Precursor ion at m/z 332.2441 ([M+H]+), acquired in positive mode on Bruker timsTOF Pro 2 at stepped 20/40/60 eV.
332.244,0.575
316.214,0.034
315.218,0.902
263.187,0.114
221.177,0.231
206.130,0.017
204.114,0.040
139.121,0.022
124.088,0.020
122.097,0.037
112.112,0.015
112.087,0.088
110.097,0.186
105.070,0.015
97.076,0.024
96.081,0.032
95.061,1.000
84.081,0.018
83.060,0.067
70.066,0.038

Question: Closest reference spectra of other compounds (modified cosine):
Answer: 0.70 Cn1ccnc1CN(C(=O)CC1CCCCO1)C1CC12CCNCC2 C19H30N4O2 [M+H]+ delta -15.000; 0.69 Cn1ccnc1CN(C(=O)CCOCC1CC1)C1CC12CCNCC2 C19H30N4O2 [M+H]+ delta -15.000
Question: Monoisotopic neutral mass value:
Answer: 331.2372
Question: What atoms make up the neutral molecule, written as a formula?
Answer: C18H29N5O
Question: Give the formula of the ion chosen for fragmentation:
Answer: C18H30N5O+
Question: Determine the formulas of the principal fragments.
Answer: 315.218 C18H27N4O+, 263.187 C14H23N4O+, 221.177 C12H21N4+, 204.114 C11H14N3O+, 112.087 C5H10N3+, 110.097 C7H12N+, 95.061 C5H7N2+, 83.060 C4H7N2+
Question: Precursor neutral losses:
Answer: H3N (ammonia) to 315.218
Question: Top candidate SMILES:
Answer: Cn1ccnc1CN(C(=O)CC1(N)CCC1)C1CC12CCNCC2
